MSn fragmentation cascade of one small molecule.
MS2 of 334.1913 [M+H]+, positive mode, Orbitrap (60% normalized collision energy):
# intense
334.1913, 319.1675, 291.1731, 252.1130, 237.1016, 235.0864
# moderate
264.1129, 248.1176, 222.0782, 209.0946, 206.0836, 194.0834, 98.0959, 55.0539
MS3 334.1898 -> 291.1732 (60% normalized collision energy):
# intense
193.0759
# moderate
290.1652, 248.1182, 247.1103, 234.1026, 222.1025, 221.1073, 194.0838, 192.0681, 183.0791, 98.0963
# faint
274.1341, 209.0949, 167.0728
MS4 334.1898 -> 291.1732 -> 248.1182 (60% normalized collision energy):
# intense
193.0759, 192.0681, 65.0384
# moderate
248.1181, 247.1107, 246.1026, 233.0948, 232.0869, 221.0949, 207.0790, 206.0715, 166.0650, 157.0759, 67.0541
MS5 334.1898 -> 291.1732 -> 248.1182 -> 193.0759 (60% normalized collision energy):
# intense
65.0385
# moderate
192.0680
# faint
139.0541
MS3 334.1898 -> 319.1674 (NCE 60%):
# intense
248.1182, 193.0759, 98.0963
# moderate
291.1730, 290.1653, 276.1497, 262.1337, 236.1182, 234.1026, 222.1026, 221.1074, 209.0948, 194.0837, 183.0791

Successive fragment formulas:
C21H24N3O+ -(CH3)-> C20H21N3O+
Formula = C21H23N3O
Smiles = COc1ccc(-c2nc(N3CCCC(C)C3)c3ccccc3n2)cc1
